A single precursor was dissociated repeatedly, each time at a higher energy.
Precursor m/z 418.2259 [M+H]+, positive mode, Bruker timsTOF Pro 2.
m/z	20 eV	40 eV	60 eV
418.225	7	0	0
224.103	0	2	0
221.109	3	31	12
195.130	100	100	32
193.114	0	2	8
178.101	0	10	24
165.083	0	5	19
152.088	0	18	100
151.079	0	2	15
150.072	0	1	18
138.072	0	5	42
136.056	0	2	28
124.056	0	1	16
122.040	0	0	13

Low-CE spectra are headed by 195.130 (C11H16FN2+); high-CE spectra are headed by 152.088 (C9H11FN+).
{"fragments": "221.109 C12H14FN2O+; 195.130 C11H16FN2+; 178.101 C11H13FN+; 165.083 C9H10FN2+; 152.088 C9H11FN+; 151.079 C9H10FN+; 150.072 C9H9FN+; 138.072 C8H9FN+", "formula": "C21H28FN5O3", "smiles": "CC1CN(c2cccc(F)c2)CCN1C(=O)NCC1CCCC12NC(=O)N(C)C2=O"}
